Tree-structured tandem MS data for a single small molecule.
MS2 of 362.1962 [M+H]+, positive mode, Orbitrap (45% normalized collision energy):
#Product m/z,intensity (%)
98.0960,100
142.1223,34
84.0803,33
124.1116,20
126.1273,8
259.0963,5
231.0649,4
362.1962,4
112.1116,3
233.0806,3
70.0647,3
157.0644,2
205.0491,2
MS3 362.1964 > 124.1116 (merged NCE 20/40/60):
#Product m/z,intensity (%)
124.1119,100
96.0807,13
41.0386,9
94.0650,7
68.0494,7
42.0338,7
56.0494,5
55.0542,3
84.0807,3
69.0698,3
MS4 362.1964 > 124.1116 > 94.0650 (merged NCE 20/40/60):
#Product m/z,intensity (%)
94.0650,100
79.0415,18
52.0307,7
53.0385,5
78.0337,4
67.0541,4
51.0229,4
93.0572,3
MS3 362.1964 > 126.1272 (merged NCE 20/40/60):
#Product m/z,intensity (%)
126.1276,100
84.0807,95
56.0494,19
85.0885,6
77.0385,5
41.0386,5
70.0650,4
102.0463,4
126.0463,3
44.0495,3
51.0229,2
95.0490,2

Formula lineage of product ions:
C20H28NO5+ -(C12H14O5)-> C8H14N+ -(C2H6)-> C6H8N+
C20H28NO5+ -(C12H12O5)-> C8H16N+
1. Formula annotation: C20H27NO5
2. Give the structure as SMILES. CCOC(=O)c1oc2cccc(OCC(O)CN3CCCCC3)c2c1C
